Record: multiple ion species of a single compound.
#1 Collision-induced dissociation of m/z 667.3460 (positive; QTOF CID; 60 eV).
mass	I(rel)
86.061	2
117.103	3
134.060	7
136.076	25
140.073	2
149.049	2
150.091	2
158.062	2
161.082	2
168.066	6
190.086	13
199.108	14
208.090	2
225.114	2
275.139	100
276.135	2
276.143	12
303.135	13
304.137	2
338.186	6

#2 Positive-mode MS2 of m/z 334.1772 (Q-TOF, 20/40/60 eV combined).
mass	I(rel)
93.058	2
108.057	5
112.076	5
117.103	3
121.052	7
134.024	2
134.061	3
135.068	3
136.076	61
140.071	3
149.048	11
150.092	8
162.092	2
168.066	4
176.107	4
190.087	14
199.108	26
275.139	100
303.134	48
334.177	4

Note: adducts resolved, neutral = 333.1694 from 667.3460 as [2M+H]+; 333.1699 from 334.1772 as [M+H]+.
What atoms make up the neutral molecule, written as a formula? C17H23N3O4
MS2 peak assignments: from the [M+H]+ precursor, 303.134 C16H19N2O4+; 275.139 C15H19N2O3+; 199.108 C9H15N2O3+; 190.087 C11H12NO2+; 136.076 C8H10NO+
Assigned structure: CCN(CC(=O)NC)C(=O)C1CC(=O)N(c2ccc(OC)cc2)C1
